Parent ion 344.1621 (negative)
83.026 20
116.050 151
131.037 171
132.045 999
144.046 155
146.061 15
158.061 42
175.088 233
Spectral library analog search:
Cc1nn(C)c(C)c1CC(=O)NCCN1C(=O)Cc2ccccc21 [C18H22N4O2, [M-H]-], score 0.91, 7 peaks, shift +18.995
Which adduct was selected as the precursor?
[M-H]-
Formula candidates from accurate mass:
C18H23N3O4 (+1.5 ppm), C16H28NO5P (-3.3 ppm), C9H22F3N9S (+6.6 ppm), C17H26F2NO2P (+7.1 ppm), C16H22F3N3O2 (+8.6 ppm); 48 CHNOPSFCl formulas within 10 ppm
Assigned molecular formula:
C18H23N3O4
Sum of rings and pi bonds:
9
functional_groups:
amide; lactam; alcohol; benzene ring
Enter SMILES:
O=C(CN1CCCCC(O)C1=O)NCCN1C(=O)Cc2ccccc21
Instrument:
Bruker timsTOF Pro 2
Collision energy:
60 eV
Collision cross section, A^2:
180.8
